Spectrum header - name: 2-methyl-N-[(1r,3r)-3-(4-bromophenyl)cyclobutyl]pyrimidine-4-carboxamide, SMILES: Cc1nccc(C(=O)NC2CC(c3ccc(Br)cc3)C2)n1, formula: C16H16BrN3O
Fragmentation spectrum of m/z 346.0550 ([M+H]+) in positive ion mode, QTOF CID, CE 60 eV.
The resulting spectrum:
strong (>30%): 109.0764
medium (5-30%): 68.0500 [C4H6N+] 94.0527 [C5H6N2+] 95.0605 [C5H7N2+] 129.0704 [C10H9+] 136.0873 [C7H10N3+]
weak (<5%): 115.0548 [C9H7+] 128.0622 [C10H8+]
